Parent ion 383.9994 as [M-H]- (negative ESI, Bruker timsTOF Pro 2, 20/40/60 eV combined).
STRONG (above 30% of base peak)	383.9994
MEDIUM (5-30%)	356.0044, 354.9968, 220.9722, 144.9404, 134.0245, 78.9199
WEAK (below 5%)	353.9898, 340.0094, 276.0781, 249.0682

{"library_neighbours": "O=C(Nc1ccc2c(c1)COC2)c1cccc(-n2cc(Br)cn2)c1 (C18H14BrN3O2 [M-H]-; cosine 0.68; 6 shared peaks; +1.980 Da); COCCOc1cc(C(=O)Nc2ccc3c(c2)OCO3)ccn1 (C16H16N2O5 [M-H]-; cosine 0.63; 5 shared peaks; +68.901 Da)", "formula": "C17H12BrN3O3", "diagnostic_ions": "78.9199 = bromide", "groups": "amide, benzene ring, pyrazole, aryl bromide", "smiles": "O=C(Nc1ccc2c(c1)OCO2)c1cccc(-n2cc(Br)cn2)c1"}
